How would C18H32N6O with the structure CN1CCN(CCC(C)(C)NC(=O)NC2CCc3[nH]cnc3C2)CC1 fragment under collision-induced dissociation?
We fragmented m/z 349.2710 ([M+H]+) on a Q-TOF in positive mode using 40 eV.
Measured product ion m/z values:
mz: [212.177, 121.077, 113.108, 249.172, 129.103, 164.083, 138.102, 70.066, 181.109, 169.171, 94.066, 155.120]
intensity: [100, 94, 75, 71, 56, 31, 13, 10, 8, 7, 6, 4]
